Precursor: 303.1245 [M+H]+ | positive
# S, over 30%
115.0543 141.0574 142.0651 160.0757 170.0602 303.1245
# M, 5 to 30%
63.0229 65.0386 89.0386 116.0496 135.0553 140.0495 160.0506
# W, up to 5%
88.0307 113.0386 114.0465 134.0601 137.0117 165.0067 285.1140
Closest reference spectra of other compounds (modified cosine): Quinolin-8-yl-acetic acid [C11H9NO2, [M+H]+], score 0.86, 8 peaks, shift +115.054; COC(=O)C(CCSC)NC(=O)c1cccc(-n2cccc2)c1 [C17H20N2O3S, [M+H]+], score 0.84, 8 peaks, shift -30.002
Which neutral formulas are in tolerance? C18H14N4O (+1.5 ppm), C9H23ClN4O3S (-2.4 ppm), C8H12F2N10O (+2.9 ppm), C7H17ClF2N8O (-3.2 ppm), C8H15FN10S (-4.5 ppm); 22 CHNOPSFCl formulas within 5 ppm
Give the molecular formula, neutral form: C18H14N4O
How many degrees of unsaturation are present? 14
Best-matching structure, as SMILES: O=C(Nc1nc2ccccc2[nH]1)c1cccc(-n2cccc2)c1
Give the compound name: MKI-1
MS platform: Orbitrap ID-X, MSn scans merged into one pseudo-MS2
Which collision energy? NCE 20/30/40/60 merged
